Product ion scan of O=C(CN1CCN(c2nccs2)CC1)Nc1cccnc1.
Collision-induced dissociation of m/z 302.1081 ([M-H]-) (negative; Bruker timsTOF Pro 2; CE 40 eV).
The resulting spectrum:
m/z|Relative intensity|assignment
65.014|0.02|C3HN2-
82.029|0.03|C4H4NO-
93.046|1.00|C5H5N2-
96.045|0.09|C5H6NO-
97.994|0.23|C3H2N2S-
99.003|0.04|C3H3N2S-
108.055|0.04|
119.022|0.02|
119.028|0.02|
119.061|0.04|C7H7N2-
122.072|0.03|C6H8N3-
126.000|0.02|
133.041|0.06|C7H5N2O-
176.083|0.05|C9H10N3O-
190.098|0.04|C10H12N3O-
CCS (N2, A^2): 176.0
